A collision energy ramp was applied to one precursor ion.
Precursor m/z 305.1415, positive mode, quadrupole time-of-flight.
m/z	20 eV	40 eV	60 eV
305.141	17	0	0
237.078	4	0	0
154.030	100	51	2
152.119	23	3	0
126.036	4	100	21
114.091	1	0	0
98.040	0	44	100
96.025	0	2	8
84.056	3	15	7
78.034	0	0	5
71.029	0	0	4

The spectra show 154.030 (C7H5FNO2+) as the strongest signal at low energy, with 98.040 (C5H5FN+) taking its place at high energy.
ADDUCT: [M+H]+
FRAGMENTS: 154.030 C7H5FNO2+; 152.119 C8H14N3+; 126.036 C6H5FNO+; 98.040 C5H5FN+; 84.056 C3H6N3+
FORMULA: C15H17FN4O2
SMILES: O=C(Cn1cc(F)ccc1=O)Nc1ccnn1C1CCCC1
NAME: N-(1-cyclopentyl-1H-pyrazol-5-yl)-2-(5-fluoro-2-oxo-1,2-dihydropyridin-1-yl)acetamide
